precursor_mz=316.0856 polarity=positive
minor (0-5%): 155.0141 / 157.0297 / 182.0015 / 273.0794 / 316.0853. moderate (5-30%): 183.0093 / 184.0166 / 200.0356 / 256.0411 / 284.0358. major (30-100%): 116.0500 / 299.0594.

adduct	[M+H]+
formula	C16H14ClN3O2
precursor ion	C16H15ClN3O2+
smiles	c1ccc(CNc2cc(Cl)cc(C(N)=O)c2OC)cc1C#N
instrument	Bruker timsTOF Pro 2
collision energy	20 eV
ccs	243.8
